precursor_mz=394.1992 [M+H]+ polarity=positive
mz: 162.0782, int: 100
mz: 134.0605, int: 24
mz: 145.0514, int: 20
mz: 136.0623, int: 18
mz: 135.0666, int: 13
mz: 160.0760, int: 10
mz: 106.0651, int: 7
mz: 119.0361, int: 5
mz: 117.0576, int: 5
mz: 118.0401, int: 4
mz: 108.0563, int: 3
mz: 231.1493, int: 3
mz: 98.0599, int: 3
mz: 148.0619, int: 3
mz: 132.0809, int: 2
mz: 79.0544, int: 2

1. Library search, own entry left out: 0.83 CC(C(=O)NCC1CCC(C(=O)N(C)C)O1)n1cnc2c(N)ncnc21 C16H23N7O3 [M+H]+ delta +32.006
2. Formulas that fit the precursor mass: C20H23N7O2 (+1.5 ppm), C10H29F2N9OS2 (+3.7 ppm), C18H33Cl2N3O2 (-7.8 ppm), C14H27F4N3O5 (+8.2 ppm); 77 CHNOPSFCl formulas within 10 ppm
3. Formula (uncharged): C20H23N7O2
4. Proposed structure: Cc1cc(C(=O)N2CCCC2)ccc1NC(=O)C(C)n1cnc2c(N)ncnc21
5. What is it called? 2-(6-amino-9H-purin-9-yl)-N-[2-methyl-4-(pyrrolidine-1-carbonyl)phenyl]propanamide
6. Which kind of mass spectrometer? Bruker timsTOF Pro 2
7. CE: 60 eV
8. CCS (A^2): 188.0
